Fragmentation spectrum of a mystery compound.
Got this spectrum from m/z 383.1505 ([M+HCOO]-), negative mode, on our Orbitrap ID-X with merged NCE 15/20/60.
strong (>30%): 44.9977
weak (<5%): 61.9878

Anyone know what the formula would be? C14H22N6O2S. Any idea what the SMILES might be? CCCS(=O)(=O)N1CCN(c2ccc3nnc(CC)n3n2)CC1.
